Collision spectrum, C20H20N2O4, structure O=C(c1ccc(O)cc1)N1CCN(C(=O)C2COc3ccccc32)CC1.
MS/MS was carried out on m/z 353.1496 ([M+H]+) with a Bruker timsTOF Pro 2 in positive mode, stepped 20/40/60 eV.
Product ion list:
+++ (over 30%) at m/z 121.029.
++ (5 to 30%) at m/z 87.092	91.055	93.034	119.050	233.129.
+ (up to 5%) at m/z 207.114	353.151.
